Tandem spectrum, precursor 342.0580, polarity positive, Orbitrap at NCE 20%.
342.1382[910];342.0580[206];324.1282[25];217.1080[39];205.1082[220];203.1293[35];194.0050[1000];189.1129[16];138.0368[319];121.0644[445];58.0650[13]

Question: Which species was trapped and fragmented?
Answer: [M+H]+
Question: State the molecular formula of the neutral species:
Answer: C13H15N3O4S2
